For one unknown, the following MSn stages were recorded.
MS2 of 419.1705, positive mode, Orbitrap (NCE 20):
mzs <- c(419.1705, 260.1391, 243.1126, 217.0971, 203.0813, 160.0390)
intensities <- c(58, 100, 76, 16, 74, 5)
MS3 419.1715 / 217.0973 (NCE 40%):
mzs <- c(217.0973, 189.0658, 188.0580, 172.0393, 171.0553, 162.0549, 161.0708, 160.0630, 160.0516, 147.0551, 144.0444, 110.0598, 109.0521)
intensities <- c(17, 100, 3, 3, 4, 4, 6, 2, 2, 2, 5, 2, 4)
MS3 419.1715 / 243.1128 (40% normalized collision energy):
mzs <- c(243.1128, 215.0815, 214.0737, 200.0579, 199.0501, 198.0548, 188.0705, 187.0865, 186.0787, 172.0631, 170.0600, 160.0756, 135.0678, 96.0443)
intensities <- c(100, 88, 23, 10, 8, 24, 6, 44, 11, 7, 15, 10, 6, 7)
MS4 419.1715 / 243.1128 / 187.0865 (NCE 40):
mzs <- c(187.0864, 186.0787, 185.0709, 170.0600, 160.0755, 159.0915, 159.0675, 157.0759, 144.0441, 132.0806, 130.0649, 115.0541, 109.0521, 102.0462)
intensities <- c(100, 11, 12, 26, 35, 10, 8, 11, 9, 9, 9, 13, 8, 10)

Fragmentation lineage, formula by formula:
C23H23N4O4+, minus C11H10N2O2 gives C12H13N2O2+
C23H23N4O4+, minus C9H8N2O2 gives C14H15N2O2+, minus C3H4O gives C11H11N2O+
- Identify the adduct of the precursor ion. [M+H]+
- What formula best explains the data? C23H22N4O4
- What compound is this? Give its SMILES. CCOc1ccc(-c2ccc(=O)n(CCNC(=O)Cc3noc4ccccc34)n2)cc1
